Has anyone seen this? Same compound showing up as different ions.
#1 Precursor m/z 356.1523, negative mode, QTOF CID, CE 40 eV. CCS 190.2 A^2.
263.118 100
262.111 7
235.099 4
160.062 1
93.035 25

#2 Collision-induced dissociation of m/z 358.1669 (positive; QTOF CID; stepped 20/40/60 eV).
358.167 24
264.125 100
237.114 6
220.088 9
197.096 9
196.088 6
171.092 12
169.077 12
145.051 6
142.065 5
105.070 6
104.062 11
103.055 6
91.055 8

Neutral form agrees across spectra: 357.1596 from 356.1523 as [M-H]-; 357.1596 from 358.1669 as [M+H]+.
1. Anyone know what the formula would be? C21H19N5O
2. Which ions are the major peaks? from the [M+H]+ precursor, 264.125 C15H14N5+; 197.096 C14H13O+; 169.077 C11H9N2+; 104.062 C8H8+; 91.055 C7H7+
3. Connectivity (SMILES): c1ccc(OCc2cccc(CNc3cncc(-n4cccn4)n3)c2)cc1
